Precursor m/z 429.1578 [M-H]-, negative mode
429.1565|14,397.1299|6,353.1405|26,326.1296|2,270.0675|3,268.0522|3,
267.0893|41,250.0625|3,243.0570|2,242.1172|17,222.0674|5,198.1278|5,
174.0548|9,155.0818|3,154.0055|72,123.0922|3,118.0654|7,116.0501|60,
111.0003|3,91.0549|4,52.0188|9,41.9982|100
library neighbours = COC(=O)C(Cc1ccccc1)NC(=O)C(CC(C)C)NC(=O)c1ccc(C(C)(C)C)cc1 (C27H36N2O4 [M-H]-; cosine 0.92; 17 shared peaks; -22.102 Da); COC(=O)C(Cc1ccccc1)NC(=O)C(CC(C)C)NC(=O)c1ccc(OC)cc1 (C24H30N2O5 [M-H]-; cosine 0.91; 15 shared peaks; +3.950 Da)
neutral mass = 430.1659
candidate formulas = C17H28F2O10 (+0.1 ppm), C20H31Cl2F3O2 (-0.6 ppm), C23H27ClN2O4 (-2.0 ppm), C14H28F6N4S2 (-2.0 ppm), C16H26N6O6S (+3.8 ppm); 86 CHNOPSFCl formulas within 5 ppm
formula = C23H27ClN2O4
fragments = 154.0055 C7H5ClNO-, 116.0501 C8H6N-, 41.9982 CNO-
diagnostic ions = 41.9982 = cyanate
smiles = c1cc(Cl)ccc1C(=O)NC(CC(C)C)C(=O)NC(Cc1ccccc1)C(=O)OC
instrument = Orbitrap ID-X, MSn scans merged into one pseudo-MS2
collision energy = stepped or merged NCE 20/30/40/60
